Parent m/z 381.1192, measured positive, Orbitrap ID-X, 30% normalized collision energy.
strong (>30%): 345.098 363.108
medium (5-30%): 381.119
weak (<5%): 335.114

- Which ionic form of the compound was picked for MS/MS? [M+H]+
- Neutral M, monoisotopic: 380.1121
- State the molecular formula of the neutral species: C19H16N4O5
- Any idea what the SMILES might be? O=C(O)Cc1ccc(Nc2nccc(Nc3ccc(O)c(C(=O)O)c3)n2)cc1
